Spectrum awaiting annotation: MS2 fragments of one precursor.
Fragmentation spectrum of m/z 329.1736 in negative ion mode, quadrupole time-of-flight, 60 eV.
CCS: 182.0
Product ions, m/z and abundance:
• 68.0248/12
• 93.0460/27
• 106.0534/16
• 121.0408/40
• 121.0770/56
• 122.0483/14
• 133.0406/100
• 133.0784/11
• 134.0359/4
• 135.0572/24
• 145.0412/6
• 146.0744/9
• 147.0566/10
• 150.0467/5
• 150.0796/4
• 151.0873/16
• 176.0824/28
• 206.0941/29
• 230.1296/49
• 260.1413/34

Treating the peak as [M-H]- leaves a neutral of 329.1736 + 1.0073 = 330.1809 Da.
Taking C16H22N6O2 from the 36 candidates at 10 ppm (+1.4 ppm error, RDBE 9).
Working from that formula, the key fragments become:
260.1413 C14H18N3O2-, loss of C2H3N3
230.1296 C13H16N3O-, loss of C3H5N3O
206.0941 C10H12N3O2-, loss of C6H9N3
176.0824 C9H10N3O-, loss of C7H11N3O
133.0406 C7H5N2O-, loss of C9H16N4O
121.0770 C7H9N2-, loss of C9H12N4O2
121.0408 C6H5N2O-, loss of C10H16N4O
Fragmentation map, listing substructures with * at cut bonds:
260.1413 *C1CCCN(C(=O)c2c[nH]nc2C2CCOCC2)C1
176.0824 *c1n[nH]cc1C(=O)N1CCCC(*)C1
The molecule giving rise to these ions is O=C(c1c[nH]nc1C1CCOCC1)N1CCCC(n2ccnn2)C1 (C16H22N6O2).
